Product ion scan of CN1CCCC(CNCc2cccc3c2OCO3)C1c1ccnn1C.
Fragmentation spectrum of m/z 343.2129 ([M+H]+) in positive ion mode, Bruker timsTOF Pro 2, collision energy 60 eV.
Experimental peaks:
Tall at m/z 135.0444 [C8H7O2+].
Medium at m/z 77.0388 [C6H5+]; 79.0545 [C6H7+]; 95.0606 [C5H7N2+]; 105.0338 [C7H5O+]; 149.1077 [C9H13N2+].
Short at m/z 98.0966 [C6H12N+]; 121.0763 [C7H9N2+].
